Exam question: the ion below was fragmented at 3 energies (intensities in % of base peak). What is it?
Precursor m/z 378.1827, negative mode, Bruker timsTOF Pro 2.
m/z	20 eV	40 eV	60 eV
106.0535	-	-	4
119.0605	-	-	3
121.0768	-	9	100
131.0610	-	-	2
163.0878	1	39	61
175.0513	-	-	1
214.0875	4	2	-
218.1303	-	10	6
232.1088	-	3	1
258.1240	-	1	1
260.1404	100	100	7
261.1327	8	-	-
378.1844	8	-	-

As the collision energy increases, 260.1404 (C14H18N3O2-) gives way to 121.0768 (C7H9N2-) as the dominant ion.
1. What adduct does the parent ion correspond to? [M-H]-
2. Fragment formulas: 260.1404 C14H18N3O2-; 163.0878 C9H11N2O-; 121.0768 C7H9N2-
3. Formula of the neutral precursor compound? C22H25N3O3
4. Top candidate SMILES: CC(=O)N(C)c1cccc(NC(=O)C2CCCN2C(=O)Cc2ccccc2)c1
5. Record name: N-[3-(N-methylacetamido)phenyl]-1-(2-phenylacetyl)pyrrolidine-2-carboxamide
